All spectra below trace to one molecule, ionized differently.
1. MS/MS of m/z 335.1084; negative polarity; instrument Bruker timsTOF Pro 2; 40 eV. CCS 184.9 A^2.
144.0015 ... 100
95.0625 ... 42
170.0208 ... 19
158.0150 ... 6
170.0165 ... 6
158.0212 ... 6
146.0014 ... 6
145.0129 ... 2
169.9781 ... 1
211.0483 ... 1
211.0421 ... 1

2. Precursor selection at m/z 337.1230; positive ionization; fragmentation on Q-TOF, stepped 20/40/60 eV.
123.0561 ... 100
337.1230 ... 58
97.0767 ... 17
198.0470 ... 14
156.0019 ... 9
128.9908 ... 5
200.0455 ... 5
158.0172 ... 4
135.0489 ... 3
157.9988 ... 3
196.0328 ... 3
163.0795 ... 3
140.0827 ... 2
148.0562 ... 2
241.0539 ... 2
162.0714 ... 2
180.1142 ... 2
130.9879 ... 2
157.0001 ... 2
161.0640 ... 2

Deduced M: 336.1157 from 335.1084 as [M-H]-; 336.1157 from 337.1230 as [M+H]+.
Formula	C16H18ClFN4O
Fragments	from the [M-H]- precursor, 144.0015 C6H4ClFN-
Smiles	Cc1cc(C(=O)NC2CCN(c3ccc(Cl)c(F)c3)C2)n(C)n1
Name	N-[1-(4-chloro-3-fluorophenyl)pyrrolidin-3-yl]-1,3-dimethyl-1H-pyrazole-5-carboxamide
